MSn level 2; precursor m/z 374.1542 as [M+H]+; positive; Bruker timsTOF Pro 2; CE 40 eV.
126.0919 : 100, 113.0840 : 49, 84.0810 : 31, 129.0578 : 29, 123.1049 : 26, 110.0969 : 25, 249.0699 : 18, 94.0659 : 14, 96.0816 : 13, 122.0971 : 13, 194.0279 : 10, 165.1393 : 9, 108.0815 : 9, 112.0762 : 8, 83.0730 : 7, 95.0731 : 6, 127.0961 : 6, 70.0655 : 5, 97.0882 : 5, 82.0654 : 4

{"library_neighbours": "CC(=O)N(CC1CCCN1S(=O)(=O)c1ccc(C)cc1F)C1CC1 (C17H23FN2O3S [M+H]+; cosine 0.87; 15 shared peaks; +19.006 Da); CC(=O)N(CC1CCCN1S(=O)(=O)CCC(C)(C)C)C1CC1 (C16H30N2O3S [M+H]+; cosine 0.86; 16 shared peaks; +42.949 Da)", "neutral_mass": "373.1460", "candidate_formulas": "C15H26ClF2NO5 (+0.4 ppm), C19H23N3O3S (+2.4 ppm), C16H22ClF2N5O (-3.1 ppm), C16H27ClF3NOS (+4.1 ppm); 84 CHNOPSFCl formulas within 10 ppm", "formula": "C19H23N3O3S", "fragments": "129.0578 C9H7N+; 126.0919 C7H12NO+; 123.1049 C8H13N+; 113.0840 C6H11NO+; 84.0810 C5H10N+", "groups": "amide, sulfonamide, benzene ring, pyridine, pyrrolidine", "smiles": "CC(=O)N(CC1CCCN1S(=O)(=O)c1cccc2cnccc12)C1CC1"}
